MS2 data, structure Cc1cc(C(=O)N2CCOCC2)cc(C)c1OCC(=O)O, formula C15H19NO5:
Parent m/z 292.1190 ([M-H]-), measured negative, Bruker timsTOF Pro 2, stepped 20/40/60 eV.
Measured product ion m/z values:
120.057 10 C8H8O-
121.065 6 C8H9O-
234.113 100 C13H16NO3-
